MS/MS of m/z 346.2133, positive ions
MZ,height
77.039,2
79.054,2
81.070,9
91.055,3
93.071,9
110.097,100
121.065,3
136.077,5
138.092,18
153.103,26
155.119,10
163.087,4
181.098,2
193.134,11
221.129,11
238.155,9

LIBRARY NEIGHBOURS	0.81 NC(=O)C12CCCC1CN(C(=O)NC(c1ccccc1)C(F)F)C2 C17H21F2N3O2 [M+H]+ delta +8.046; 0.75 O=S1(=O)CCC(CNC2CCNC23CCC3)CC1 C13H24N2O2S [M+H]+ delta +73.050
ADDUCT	[M+H]+
CANDIDATE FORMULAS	C11H29ClFN7O2 (+1.4 ppm), C19H27N3O3 (+2.3 ppm), C17H24FN7 (-4.9 ppm); 26 CHNOPSFCl formulas within 10 ppm
FORMULA	C19H27N3O3
GROUPS	amide; urea; benzene ring; pyrrolidine
NAME	rac-(3aR,6aR)-N2-[1-(3-methylphenoxy)propan-2-yl]-octahydrocyclopenta[c]pyrrole-2,3a-dicarboxamide
SMILES	Cc1cccc(OCC(C)NC(=O)N2CC3CCCC3(C(N)=O)C2)c1
INSTRUMENT	Bruker timsTOF Pro 2
COLLISION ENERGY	40 eV
CCS	186.2
